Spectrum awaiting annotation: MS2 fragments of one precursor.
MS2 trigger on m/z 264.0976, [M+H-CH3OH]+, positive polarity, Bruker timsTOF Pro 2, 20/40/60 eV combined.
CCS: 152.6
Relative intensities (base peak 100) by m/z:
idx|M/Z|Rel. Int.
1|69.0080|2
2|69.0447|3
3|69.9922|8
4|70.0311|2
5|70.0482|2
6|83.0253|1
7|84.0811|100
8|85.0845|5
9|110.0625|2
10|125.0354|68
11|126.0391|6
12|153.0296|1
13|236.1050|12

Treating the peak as [M+H-CH3OH]+ leaves a neutral of 264.0976 + 31.0189 = 295.1165 Da.
The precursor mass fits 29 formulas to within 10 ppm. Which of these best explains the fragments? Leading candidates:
C13H17N3O5 -1.0 ppm, 94%
C8H18ClN7O3 +1.9 ppm, 94%
C10H18FN3O6 -4.8 ppm, 96%
C11H16F3N3O3 +7.3 ppm, 97%
C9H13N9O3 +8.1 ppm, 97%
C9H13N9O3 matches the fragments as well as C13H17N3O5; still, the formula is C13H17N3O5 (-1.0 ppm, RDBE 7).
Peak-by-peak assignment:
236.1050 C11H14N3O3+, loss of carbon monoxide (CO)
125.0354 C5H5N2O2+, loss of C7H9NO2
84.0811 C5H10N+, loss of C7H4N2O4; tetrahydropyridinium (piperidine type)
69.9922 C2NO2+, loss of C10H14N2O2
Each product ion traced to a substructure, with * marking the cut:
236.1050 *C1CCCCN1C(=O)C(=O)Nc1cc(C)on1
125.0354 *C(=O)Nc1cc(C)on1
84.0811 *C1CCCCN1*
69.9922 *NC(=O)C(*)=O
The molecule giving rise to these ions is COC(=O)C1CCCCN1C(=O)C(=O)Nc1cc(C)on1 (C13H17N3O5).
